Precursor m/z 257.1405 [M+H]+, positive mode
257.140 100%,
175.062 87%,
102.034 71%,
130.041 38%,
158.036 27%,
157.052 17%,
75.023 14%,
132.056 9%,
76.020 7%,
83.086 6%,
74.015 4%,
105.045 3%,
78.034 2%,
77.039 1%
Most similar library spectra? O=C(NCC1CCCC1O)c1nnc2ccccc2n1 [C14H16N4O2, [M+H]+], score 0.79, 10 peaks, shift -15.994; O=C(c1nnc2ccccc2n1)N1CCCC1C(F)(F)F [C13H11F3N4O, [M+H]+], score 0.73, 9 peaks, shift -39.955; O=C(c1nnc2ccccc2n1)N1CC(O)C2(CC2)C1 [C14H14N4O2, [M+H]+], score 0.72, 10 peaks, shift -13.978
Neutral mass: 256.1324
Give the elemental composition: C14H16N4O
Give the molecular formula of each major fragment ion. 175.062 C8H7N4O+, 158.036 C8H4N3O+, 157.052 C8H5N4+, 132.056 C7H6N3+, 130.041 C7H4N3+
Functional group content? amide; benzene ring
Connectivity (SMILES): O=C(NCC1CCCC1)c1nnc2ccccc2n1
Which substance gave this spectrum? N-(cyclopentylmethyl)-1,2,4-benzotriazine-3-carboxamide
Which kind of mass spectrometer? Bruker timsTOF Pro 2
Collision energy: 20/40/60 eV combined
Collision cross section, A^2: 160.8
